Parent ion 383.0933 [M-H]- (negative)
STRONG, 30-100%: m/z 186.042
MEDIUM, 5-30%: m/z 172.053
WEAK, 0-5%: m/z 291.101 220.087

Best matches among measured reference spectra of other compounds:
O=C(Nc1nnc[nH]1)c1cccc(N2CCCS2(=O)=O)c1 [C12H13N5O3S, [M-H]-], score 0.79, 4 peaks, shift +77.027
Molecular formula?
C17H16N6O3S
Write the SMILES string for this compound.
O=C(Nc1nnc(-c2ccccn2)[nH]1)c1cccc(N2CCCS2(=O)=O)c1
Which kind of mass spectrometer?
Bruker timsTOF Pro 2
Energy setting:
60 eV
CCS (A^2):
197.7
